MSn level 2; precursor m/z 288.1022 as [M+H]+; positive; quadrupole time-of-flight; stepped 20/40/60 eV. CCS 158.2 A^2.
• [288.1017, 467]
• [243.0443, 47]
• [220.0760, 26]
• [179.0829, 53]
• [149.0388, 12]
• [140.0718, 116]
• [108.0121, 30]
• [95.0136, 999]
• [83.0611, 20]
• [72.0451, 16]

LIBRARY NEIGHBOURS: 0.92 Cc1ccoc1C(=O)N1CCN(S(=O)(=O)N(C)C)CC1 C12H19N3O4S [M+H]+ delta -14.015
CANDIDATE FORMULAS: C11H17N3O4S (+3.3 ppm), C14H13F4NO (+5.6 ppm), C11H17F4NOS (-6.2 ppm); 35 CHNOPSFCl formulas within 10 ppm
FORMULA: C11H17N3O4S
FRAGMENTS: 243.0443 C9H11N2O4S+; 179.0829 C9H11N2O2+; 140.0718 C7H10NO2+; 95.0136 C5H3O2+
GROUPS: amide; sulfonamide; piperazine; furan
SMILES: C1CN(S(=O)(=O)N(C)C)CCN1C(=O)c1ccco1
